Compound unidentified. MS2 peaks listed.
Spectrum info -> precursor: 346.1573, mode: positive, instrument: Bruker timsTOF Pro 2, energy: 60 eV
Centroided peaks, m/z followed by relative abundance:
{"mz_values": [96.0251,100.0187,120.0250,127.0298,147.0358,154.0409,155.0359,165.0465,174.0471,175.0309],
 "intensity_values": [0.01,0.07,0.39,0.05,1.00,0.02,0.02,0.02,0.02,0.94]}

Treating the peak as [M+H]+ leaves a neutral of 346.1573 - 1.0073 = 345.1500 Da.
formula_candidates=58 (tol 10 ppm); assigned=C18H20FN3O3; error=+3.3 ppm; rdbe=10
Taking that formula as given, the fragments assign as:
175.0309 C9H4FN2O+, loss of C9H17NO2
147.0358 C8H4FN2+, loss of C10H17NO3
Record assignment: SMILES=O=C(c1cc2nccnc2cc1F)N1CCOCC1C1CCCC1O; formula=C18H20FN3O3
